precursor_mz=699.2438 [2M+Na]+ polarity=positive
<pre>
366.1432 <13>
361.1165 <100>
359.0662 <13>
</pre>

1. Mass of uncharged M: 338.1267
2. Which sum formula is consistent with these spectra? C19H18N2O4
3. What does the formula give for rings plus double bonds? 12
4. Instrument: Bruker timsTOF Pro 2
5. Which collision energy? 40 eV
6. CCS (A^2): 252.9
